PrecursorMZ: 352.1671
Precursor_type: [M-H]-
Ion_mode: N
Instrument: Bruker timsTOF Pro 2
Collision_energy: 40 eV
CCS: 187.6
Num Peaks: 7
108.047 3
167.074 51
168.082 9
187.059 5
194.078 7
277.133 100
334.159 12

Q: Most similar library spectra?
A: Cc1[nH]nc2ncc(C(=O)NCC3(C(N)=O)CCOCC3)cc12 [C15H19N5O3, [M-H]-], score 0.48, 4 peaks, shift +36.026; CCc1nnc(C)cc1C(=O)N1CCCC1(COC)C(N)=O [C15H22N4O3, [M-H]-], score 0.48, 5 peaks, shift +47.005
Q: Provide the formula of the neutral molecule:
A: C20H23N3O3
Q: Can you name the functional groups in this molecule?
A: amide, methoxy, aniline nitrogen, benzene ring, pyrrolidine
Q: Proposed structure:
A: c1(Nc2ccccc2)cccc(C(=O)N2CCCC2(COC)C(N)=O)c1
